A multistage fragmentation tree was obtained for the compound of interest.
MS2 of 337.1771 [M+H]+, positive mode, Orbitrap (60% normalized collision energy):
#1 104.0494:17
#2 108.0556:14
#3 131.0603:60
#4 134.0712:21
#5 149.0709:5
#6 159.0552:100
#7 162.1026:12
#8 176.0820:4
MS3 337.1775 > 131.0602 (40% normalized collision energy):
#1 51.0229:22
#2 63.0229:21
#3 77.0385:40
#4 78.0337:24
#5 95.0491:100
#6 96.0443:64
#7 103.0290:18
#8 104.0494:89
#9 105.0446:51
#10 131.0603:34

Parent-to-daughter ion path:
C18H21N6O+ -(C10H14N4O)-> C8H7N2+
Based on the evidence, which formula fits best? C18H20N6O. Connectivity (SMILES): Cc1cnc2cc(C(=O)NC3CCCN(c4ncccn4)C3)ccn12.
